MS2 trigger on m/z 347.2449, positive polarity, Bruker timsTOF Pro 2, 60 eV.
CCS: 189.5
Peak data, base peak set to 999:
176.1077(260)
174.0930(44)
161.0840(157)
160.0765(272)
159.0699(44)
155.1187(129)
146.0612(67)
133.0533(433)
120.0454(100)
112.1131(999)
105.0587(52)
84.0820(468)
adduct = [M+H]+
neutral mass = 346.2369
candidate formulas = C12H30N10S (+0.2 ppm), C19H30N4O2 (+2.2 ppm), C17H35N2O3P (-2.6 ppm), C16H31F5N2 (-9.0 ppm), C17H29F3N4 (+9.2 ppm); 18 CHNOPSFCl formulas within 10 ppm
formula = C19H30N4O2
precursor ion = C19H31N4O2+
rdbe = 7
smiles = N1(CC)CCCC(NC(=O)NC2CCN(c3ccccc3OC)C2)C1
